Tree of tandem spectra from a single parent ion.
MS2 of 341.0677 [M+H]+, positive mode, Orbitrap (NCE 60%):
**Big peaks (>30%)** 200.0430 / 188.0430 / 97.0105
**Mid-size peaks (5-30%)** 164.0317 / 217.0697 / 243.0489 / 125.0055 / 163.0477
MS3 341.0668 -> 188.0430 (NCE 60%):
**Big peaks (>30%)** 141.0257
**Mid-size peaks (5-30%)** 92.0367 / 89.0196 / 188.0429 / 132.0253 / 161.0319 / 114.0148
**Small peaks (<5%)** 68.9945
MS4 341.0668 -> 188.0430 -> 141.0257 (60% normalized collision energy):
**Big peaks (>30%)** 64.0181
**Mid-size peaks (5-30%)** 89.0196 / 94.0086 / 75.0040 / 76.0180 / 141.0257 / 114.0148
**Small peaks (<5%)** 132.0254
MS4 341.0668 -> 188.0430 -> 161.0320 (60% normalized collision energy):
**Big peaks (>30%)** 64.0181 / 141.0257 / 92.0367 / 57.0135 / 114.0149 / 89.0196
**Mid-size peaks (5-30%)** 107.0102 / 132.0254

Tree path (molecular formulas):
C14H12F3N4OS+ -(C7H7NOS)-> C7H5F3N3+ -(CH2FN)-> C6H3F2N2+
C14H12F3N4OS+ -(C7H7NOS)-> C7H5F3N3+ -(CHN)-> C6H4F3N2+
formula: C14H11F3N4OS
smiles: O=C(Cc1ccsc1)NCc1nnc2cc(C(F)(F)F)ccn12
